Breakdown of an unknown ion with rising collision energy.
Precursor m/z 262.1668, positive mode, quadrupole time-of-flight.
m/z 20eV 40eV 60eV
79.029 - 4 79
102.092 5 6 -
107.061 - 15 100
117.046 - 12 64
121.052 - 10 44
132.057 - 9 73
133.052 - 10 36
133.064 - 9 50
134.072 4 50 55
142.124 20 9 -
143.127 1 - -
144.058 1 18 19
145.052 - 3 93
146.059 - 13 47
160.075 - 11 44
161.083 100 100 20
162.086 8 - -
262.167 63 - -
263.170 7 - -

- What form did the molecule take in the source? [M+H]+
- Assign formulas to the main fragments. 161.083 C8H9N4+; 145.052 C7H5N4+; 144.058 C8H6N3+; 142.124 C8H16NO+; 134.072 C7H8N3+; 133.052 C6H5N4+; 132.057 C7H6N3+; 121.052 C5H5N4+
- Molecular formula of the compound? C13H19N5O
- Structure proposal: CC(CNc1nccnc1C#N)N1CCOCC1C
